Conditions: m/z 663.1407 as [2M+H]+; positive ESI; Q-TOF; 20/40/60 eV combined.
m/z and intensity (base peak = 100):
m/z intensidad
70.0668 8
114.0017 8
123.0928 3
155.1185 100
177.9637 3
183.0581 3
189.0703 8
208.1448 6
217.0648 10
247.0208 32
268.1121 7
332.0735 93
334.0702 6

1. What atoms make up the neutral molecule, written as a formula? C12H17N3O4S2
2. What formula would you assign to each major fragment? 332.0735 C12H18N3O4S2+, 177.9637 C4H4NO3S2+, 155.1185 C8H15N2O+, 114.0017 C4H4NOS+, 70.0668 C4H8N+
3. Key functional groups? amide, sulfonamide, pyrrolidine, thiazole
4. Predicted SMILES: s1c(S(=O)(=O)N2CCCC2C(=O)NC2CC2)c(C)[nH]c1=O
5. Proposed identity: N-cyclopropyl-1-[(4-methyl-2-oxo-2,3-dihydro-1,3-thiazol-5-yl)sulfonyl]pyrrolidine-2-carboxamide
